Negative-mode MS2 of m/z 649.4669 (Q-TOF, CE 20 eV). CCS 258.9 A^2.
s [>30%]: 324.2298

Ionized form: [2M-H]-. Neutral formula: C17H31N3O3. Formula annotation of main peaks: 324.2298 C17H30N3O3-.
